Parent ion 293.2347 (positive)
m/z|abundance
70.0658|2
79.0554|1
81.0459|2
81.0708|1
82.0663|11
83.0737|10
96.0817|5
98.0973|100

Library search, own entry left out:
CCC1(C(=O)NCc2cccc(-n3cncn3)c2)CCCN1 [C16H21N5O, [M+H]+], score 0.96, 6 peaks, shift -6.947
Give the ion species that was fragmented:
[M+H]+
Formulas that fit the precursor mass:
C14H33N2O2P (-1.9 ppm), C15H33ClN2O (-2.5 ppm), C16H28N4O (+3.8 ppm), C13H32N4OS (-7.7 ppm), C9H25FN10 (+9.1 ppm); 7 CHNOPSFCl formulas within 10 ppm
Which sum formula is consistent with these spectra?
C16H28N4O
What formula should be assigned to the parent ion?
C16H29N4O+
Any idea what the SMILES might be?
O=C(Nc1cnn(CCC(C)C)c1C)C1(CC)CCCN1
Known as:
2-ethyl-N-[5-methyl-1-(3-methylbutyl)-1H-pyrazol-4-yl]pyrrolidine-2-carboxamide
Instrument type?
Bruker timsTOF Pro 2
Energy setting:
60 eV
Collision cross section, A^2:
181.8
